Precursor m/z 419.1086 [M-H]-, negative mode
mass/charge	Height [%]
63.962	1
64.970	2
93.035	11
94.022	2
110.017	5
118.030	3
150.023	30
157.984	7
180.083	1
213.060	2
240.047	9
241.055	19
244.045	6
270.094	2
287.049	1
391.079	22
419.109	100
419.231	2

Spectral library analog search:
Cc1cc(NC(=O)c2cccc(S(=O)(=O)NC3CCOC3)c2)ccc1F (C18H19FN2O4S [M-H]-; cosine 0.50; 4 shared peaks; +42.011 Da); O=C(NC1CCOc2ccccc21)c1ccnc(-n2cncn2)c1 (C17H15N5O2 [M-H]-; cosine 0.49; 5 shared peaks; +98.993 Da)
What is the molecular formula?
C20H21FN2O5S
Determine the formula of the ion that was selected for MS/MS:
C20H20FN2O5S-
Count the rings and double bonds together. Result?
11
Canonical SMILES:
O=C(NC1CCOc2ccccc21)c1ccc(F)c(S(=O)(=O)N2CCOCC2)c1
MS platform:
Bruker timsTOF Pro 2
Energy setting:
20/40/60 eV combined
Collision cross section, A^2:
197.8
